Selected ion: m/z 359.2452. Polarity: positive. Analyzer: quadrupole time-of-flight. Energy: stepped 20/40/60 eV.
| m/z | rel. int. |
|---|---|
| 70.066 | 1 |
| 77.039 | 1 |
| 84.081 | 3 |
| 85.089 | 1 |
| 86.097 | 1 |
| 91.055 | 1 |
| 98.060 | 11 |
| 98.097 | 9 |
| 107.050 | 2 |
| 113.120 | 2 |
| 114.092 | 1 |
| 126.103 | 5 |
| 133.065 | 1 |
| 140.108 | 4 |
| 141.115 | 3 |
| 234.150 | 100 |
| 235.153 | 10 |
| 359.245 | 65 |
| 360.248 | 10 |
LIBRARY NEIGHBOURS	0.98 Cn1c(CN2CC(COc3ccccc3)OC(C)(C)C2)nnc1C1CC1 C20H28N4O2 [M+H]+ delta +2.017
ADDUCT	[M+H]+
FORMULA	C20H30N4O2
FRAGMENTS	234.150 C14H20NO2+; 140.108 C8H14NO+; 126.103 C6H12N3+; 98.097 C6H12N+; 98.060 C5H8NO+
SMILES	CC(C)c1nnc(CN2CC(COc3ccccc3)OC(C)(C)C2)n1C
